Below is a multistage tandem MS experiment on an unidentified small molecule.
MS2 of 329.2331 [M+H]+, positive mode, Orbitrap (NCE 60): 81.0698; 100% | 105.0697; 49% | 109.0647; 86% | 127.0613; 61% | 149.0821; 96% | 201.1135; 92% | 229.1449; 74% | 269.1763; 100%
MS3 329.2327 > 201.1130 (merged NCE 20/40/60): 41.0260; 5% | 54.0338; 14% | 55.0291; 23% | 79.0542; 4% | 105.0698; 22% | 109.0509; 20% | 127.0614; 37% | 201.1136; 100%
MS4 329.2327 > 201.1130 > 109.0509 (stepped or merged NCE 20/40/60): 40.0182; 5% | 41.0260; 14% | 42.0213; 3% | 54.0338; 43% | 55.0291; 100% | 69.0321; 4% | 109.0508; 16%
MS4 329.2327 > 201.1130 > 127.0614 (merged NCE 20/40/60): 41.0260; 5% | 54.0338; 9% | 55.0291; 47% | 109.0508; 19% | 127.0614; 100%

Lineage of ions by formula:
C19H29N4O+ -(C8H16O)-> C11H13N4+ -(C7H8)-> C4H5N4+
formula	C19H28N4O
smiles	n1(CC)c(Cc2ccccc2C)nnc1N1CCCC(C)(OC)C1
